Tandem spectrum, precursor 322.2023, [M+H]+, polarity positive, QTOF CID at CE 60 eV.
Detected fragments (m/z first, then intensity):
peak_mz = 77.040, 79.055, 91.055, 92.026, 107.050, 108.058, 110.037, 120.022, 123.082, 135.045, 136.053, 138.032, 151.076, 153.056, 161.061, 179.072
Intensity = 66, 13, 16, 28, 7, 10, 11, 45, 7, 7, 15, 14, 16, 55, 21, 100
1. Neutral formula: C18H27NO4
2. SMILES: COc1cc(CN(CCO)C2CCCCC2)cc2c1OCCO2
